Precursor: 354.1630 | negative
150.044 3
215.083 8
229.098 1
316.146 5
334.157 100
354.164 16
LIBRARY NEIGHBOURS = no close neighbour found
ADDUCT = [M-H]-
FORMULA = C20H22FN3O2
PRECURSOR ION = C20H21FN3O2-
FRAGMENTS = 334.157 C20H20N3O2-; 316.146 C20H18N3O-; 215.083 C12H11N2O2-
NEUTRAL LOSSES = FH (hydrogen fluoride) to 334.157
GROUPS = amide; tertiary amine; benzene ring; piperidine; aryl fluoride
SMILES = NC(=O)c1ccc(F)c(NC(=O)C2CCCN(Cc3ccccc3)C2)c1
INSTRUMENT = Bruker timsTOF Pro 2
COLLISION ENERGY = 20 eV
CCS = 194.3
